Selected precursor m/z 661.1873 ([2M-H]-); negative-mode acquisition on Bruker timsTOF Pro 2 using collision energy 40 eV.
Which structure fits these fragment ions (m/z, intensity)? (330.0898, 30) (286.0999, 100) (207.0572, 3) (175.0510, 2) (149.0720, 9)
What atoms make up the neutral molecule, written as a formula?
C16H14FN3O4
Peak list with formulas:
330.0898 C16H13FN3O4-, 286.0999 C15H13FN3O2-, 207.0572 C10H8FN2O2-, 149.0720 C8H9N2O-
From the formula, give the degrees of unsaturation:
11
Please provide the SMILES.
CN(CC(=O)Nc1cccc(F)c1)C(=O)c1ccc(C(=O)O)nc1
